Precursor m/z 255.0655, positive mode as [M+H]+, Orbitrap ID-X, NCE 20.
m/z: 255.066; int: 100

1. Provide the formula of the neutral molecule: C15H10O4
2. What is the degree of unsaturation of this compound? 11
